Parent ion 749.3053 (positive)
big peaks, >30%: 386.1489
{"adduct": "[2M+Na]+", "formula": "C21H21N3O3", "instrument": "Bruker timsTOF Pro 2", "collision_energy": "20 eV", "ccs": "270.2"}
